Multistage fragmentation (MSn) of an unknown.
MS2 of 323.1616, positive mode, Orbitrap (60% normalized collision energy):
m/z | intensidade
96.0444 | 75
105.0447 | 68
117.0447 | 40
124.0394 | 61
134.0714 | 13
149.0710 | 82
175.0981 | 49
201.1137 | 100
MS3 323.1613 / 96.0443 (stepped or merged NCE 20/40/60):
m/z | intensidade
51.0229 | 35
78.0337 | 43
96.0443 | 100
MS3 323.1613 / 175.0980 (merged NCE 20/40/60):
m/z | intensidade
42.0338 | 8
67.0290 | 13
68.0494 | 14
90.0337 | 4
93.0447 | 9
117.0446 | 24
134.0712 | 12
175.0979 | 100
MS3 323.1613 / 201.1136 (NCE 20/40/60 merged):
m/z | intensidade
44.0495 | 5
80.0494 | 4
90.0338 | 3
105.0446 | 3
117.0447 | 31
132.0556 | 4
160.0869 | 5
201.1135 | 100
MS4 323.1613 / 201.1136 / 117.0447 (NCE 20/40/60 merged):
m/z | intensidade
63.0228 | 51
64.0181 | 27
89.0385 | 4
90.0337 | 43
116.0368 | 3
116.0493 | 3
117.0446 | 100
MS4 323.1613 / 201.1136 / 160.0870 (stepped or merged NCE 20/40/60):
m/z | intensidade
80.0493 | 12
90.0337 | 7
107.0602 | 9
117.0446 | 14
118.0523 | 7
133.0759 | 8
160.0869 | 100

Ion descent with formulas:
C17H19N6O+, minus C8H8N2O gives C9H11N4+
C17H19N6O+, minus C6H6N2O gives C11H13N4+, minus C4H8N2 gives C7H5N2+
C17H19N6O+, minus C6H6N2O gives C11H13N4+, minus C2H3N gives C9H10N3+
Adduct: [M+H]+
Formula: C17H18N6O
Smiles: Cc1nc(NCCNC(=O)c2ccccn2)cc(-n2cccc2)n1
